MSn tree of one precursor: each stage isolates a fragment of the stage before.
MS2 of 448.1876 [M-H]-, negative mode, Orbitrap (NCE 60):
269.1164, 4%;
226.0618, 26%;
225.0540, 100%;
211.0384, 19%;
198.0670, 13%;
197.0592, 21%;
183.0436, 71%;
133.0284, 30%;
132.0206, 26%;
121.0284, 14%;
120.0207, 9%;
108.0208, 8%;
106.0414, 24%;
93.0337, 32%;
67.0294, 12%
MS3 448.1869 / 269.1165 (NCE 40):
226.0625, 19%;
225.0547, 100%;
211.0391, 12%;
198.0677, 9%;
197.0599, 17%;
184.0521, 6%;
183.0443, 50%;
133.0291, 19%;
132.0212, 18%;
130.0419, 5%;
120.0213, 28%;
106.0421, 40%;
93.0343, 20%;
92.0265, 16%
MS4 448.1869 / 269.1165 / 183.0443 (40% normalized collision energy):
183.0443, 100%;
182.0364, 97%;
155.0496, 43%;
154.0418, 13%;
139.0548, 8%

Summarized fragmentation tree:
C25H26N3O5-, minus C10H11O3 gives C15H15N3O2-, minus C3H8N3 gives C12H7O2-
Assigned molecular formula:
C25H27N3O5
Deduced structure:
c1cc(C(O)=C2C(=O)C(=O)N(CCCn3ccnc3)C2c2ccc(C)o2)ccc1OCCC
